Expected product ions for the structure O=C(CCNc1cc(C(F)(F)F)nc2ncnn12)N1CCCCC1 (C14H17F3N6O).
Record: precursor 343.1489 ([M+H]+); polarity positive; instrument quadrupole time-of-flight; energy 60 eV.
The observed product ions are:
  216.050 [100]
  112.076 [13]
  162.028 [10]
  140.108 [10]
  142.022 [5]
  187.023 [5]
  196.043 [4]
  174.029 [3]
  112.113 [3]
  84.081 [3]
  204.050 [3]
  169.032 [2]
CCS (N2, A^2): 181.3
